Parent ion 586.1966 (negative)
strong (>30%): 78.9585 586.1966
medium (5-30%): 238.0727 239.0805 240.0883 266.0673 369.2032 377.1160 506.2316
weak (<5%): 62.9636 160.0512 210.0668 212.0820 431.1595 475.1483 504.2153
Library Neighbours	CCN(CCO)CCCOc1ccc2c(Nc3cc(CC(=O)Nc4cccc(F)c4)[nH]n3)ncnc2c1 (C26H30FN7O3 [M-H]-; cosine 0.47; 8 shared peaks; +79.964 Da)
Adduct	[M-H]-
Neutral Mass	587.2057
Formula	C26H31FN7O6P
Neutral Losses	HO3P (metaphosphoric acid) to 506.2316
Class	Diazanaphthalenes / Benzodiazines
Groups	amide; tertiary amine; phosphate; benzene ring; pyrazole; pyrimidine; aryl fluoride
Smiles	c1c(Nc2ncnc3cc(OCCCN(CC)CCOP(=O)(O)O)ccc23)n[nH]c1CC(=O)Nc1cccc(F)c1
Name	Barasertib
Instrument	Orbitrap ID-X
Collision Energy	merged NCE 20/45/60
